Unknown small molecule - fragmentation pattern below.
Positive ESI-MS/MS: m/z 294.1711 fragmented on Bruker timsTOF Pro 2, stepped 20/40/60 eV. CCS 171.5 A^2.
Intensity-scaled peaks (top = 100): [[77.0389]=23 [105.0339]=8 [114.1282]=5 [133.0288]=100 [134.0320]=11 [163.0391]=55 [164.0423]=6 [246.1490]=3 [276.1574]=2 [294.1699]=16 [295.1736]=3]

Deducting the [M+H]+ adduct from the precursor gives 294.1711 - 1.0073 = 293.1638 Da.
The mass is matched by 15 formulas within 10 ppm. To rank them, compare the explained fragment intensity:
C16H23NO4 +3.8 ppm, 91%
C14H20FN5O -4.7 ppm, 64%
C11H24ClN5O2 +6.7 ppm, 30%
Result: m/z 163.0391 explained (C9H7O3+, C16H23NO4); not explained (C14H20FN5O).
best_formula=C16H23NO4 ppm_error=+3.8 rdbe=6
Which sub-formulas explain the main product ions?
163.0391 C9H7O3+, loss of C7H17NO
133.0288 C8H5O2+, loss of C8H19NO2
114.1282 C7H16N+, loss of C9H8O4
105.0339 C7H5O+, loss of C9H19NO3; benzoyl
77.0389 C6H5+, loss of C10H19NO4; phenyl
Result: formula C16H23NO4, SMILES CCC(CC)(CO)CNC(=O)c1ccc2c(c1)COCO2
